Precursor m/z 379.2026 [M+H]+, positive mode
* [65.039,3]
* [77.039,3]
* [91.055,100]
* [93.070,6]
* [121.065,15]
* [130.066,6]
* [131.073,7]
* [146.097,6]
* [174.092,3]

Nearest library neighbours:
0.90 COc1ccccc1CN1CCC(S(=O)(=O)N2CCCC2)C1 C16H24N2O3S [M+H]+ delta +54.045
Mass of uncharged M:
378.1943
Possible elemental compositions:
C23H26N2O3 (+2.6 ppm), C10H29Cl2FN10 (+4.1 ppm), C18H32F2N2S2 (-5.7 ppm); 59 CHNOPSFCl formulas within 10 ppm
Write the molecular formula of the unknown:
C23H26N2O3
Which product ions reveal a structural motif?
130.066 = indolylmethyl (quinolinium); 91.055 = benzyl/tropylium; 77.039 = phenyl
Structure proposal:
c1cccc(OC)c1CN(C(=O)Cc1c[nH]c2cccc(OCC)c12)C1CC1
MS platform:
Bruker timsTOF Pro 2
Which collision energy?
60 eV
CCS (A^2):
186.5
